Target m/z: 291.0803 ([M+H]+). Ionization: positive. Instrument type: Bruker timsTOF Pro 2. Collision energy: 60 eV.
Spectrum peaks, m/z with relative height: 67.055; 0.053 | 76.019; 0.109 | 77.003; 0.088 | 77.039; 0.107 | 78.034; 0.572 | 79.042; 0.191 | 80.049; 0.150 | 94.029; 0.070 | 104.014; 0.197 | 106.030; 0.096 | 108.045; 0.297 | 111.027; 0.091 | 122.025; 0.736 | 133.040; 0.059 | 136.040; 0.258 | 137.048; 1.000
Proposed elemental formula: C14H14N2O3S. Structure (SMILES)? COC(=O)c1cncc(C(=O)NCCc2ccsc2)c1. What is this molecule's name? methyl 5-{[2-(thiophen-3-yl)ethyl]carbamoyl}pyridine-3-carboxylate.
